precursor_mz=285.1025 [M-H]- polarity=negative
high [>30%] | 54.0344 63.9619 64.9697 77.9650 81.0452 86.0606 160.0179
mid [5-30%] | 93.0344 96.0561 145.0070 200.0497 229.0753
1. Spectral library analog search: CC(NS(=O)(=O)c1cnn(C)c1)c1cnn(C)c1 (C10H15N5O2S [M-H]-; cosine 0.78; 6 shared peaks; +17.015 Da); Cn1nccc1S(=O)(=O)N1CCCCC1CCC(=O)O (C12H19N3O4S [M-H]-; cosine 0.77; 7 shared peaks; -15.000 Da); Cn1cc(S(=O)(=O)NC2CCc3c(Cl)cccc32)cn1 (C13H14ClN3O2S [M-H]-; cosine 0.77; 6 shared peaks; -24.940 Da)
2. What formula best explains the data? C11H18N4O3S
3. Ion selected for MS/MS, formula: C11H17N4O3S-
4. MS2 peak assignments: 160.0179 C4H6N3O2S-; 145.0070 C4H5N2O2S-; 86.0606 C4H8NO-; 81.0452 C4H5N2-; 77.9650 NO2S-; 64.9697 HO2S-; 63.9619 O2S-; 54.0344 C3H4N-
5. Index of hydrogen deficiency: 5
6. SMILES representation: C(C)C(=O)N1CCC(NS(=O)(=O)c2ccnn2C)C1
7. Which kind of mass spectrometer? Orbitrap ID-X
8. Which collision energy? 60% (normalized)
